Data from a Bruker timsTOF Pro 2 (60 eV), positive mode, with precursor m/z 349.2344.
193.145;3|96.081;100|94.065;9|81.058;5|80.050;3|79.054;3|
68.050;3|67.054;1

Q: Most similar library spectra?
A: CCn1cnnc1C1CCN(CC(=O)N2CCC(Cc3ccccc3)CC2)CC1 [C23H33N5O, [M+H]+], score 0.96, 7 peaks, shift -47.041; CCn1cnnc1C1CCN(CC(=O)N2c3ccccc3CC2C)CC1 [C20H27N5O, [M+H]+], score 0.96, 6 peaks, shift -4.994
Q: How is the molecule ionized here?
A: [M+H]+
Q: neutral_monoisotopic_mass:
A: 348.2274
Q: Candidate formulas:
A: C17H28N6O2 (-0.7 ppm), C19H37ClOS (+5.1 ppm), C15H33N4O3P (-5.5 ppm); 19 CHNOPSFCl formulas within 10 ppm
Q: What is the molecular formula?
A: C17H28N6O2
Q: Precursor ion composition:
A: C17H29N6O2+
Q: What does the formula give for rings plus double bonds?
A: 7
Q: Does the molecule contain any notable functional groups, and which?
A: amide, tertiary amine, piperidine, pyrrolidine
Q: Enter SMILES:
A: CCn1cnnc1C1CCN(CC(=O)NCC(=O)N2CCCC2)CC1
